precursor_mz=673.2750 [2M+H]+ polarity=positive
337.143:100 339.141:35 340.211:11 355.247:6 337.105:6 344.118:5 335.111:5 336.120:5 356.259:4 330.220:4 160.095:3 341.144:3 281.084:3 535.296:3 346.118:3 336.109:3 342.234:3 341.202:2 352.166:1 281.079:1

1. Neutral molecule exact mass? 336.1353
2. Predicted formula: C16H21ClN4O2
3. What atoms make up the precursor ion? C32H43Cl2N8O4+
4. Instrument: Bruker timsTOF Pro 2
5. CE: 20 eV
6. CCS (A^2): 254.7
